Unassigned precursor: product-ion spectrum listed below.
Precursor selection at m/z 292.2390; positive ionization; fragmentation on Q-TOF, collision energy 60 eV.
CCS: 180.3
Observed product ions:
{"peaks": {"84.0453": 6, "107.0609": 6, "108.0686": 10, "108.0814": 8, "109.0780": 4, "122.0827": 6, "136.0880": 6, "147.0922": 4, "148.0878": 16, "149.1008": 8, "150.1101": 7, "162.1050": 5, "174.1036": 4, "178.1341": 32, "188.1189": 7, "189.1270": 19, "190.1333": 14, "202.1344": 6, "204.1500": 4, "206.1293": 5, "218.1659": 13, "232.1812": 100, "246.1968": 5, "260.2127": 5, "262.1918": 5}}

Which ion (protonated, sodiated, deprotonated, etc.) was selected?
[M+H]+
What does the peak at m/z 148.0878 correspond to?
C8H10N3+
What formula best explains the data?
C17H29N3O
Equivalents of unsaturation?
5
Report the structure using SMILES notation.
CCCCc1nc(C)cc(N2CCC(CO)(CCC)C2)n1
